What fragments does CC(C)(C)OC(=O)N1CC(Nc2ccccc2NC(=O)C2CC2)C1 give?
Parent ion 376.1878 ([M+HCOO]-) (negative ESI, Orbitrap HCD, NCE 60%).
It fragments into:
major (above 30% of base peak): 41.9983 [CNO-]; 44.9979 [CHO2-]; 117.0459 [C7H5N2-]; 133.0409 [C7H5N2O-]; 157.0772 [C10H9N2-]
moderate (5-30%): 57.0344 [C3H5O-]; 180.0695; 201.0673 [C11H9N2O2-]
